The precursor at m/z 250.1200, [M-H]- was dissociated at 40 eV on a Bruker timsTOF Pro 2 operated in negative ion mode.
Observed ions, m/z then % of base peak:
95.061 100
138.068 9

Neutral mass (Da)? 251.1270. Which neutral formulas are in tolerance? C12H17N3O3 (+1.1 ppm), C7H18ClN7O (+4.5 ppm), C12H17F4N (-9.7 ppm); 9 CHNOPSFCl formulas within 10 ppm. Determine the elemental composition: C12H17N3O3. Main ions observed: 138.068 C6H8N3O-, 95.061 C5H7N2-. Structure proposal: Cc1c(C(=O)N2CCC(C)(C(=O)O)C2)cnn1C. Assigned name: 1-(1,5-dimethyl-1H-pyrazole-4-carbonyl)-3-methylpyrrolidine-3-carboxylic acid.
